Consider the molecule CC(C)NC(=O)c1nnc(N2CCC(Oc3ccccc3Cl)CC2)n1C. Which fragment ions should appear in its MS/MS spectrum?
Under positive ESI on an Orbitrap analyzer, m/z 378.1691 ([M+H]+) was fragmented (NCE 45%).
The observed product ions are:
250.166/0.16
222.135/0.19
208.120/0.03
197.127/0.02
196.119/1.00
195.124/0.04
182.117/0.04
181.072/0.03
165.114/0.06
154.072/0.03
137.082/0.08
111.066/0.23
109.076/0.04
91.054/0.08
69.045/0.03
58.065/0.05
57.045/0.02
